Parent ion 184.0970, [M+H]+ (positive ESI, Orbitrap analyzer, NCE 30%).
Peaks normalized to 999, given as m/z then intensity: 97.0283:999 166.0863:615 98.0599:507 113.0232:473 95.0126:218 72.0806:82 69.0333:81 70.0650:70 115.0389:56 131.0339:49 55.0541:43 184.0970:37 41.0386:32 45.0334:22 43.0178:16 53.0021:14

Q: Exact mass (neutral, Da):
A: 183.0895
Q: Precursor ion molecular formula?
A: C9H14NO3+
Q: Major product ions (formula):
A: 166.0863 C9H12NO2+, 98.0599 C5H8NO+, 97.0283 C5H5O2+
Q: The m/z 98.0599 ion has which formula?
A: C5H8NO+
Q: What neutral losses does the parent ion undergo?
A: H2O (water) to 166.0863
Q: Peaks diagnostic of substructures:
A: 70.0650 = pyrrolinium (proline/pyrrolidine immonium)
Q: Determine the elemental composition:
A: C9H13NO3
Q: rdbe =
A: 4
Q: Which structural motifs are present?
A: carboxylic acid; amide; pyrrolidine
Q: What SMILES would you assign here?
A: O=C(O)C1(C(=O)N2CCCC2)CC1
